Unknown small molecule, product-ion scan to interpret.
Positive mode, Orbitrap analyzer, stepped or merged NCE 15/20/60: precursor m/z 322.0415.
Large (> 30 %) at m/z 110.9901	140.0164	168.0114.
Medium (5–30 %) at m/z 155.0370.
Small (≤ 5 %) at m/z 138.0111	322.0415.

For [M+H]+ the neutral molecule weighs 322.0415 - 1.0073 = 321.0342.
Considering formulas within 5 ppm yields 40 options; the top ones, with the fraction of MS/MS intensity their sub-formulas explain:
C9H9F2N5O4S -0.3 ppm, 100%
C14H12ClN3O2S +1.1 ppm, 100%
C10H13FN3O4PS -1.9 ppm, 100%
C11H13ClFN3O3S -2.5 ppm, 100%
C12H8FN5O3S +3.2 ppm, 100%
Same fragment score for C14H12ClN3O2S and C9H9F2N5O4S; reported formula C14H12ClN3O2S (error +1.1 ppm, RDBE 10).
Product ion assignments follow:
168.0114 C7H6NO2S+, loss of C7H7ClN2
155.0370 C7H8ClN2+, loss of C7H5NO2S
140.0164 C6H6NOS+, loss of C8H7ClN2O
110.9901 C5H3OS+, loss of C9H10ClN3O
Structural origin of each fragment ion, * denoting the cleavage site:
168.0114 *C(=O)CNC(=O)c1cccs1
155.0370 *NN=Cc1cccc(Cl)c1
140.0164 *CNC(=O)c1cccs1
110.9901 *C(=O)c1cccs1
Solution: N-{2-[2-(3-chlorobenzylidene)hydrazino]-2-oxoethyl}-2-thiophenecarboxamide (C14H12ClN3O2S), SMILES O=C(CNC(=O)c1cccs1)NN=Cc1cccc(Cl)c1.
